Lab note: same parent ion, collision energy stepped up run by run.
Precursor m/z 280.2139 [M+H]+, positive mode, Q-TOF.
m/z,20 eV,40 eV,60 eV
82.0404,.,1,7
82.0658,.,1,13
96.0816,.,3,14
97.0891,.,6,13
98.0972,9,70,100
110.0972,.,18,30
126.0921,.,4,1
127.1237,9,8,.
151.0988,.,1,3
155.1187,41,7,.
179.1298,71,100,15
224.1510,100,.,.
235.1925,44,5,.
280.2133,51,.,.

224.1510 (C10H18N5O+) rules the low-energy spectrum, and 98.0972 (C6H12N+) rules the high-energy one.
Which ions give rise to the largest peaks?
235.1925 C13H23N4+; 224.1510 C10H18N5O+; 179.1298 C9H15N4+; 155.1187 C8H15N2O+; 110.0972 C7H12N+; 98.0972 C6H12N+; 97.0891 C6H11N+; 96.0816 C6H10N+
Molecular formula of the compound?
C14H25N5O
Can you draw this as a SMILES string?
CC1(C(N)=O)CCCCN1Cc1ncnn1C(C)(C)C
Q: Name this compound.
1-[(1-tert-butyl-1H-1,2,4-triazol-5-yl)methyl]-2-methylpiperidine-2-carboxamide
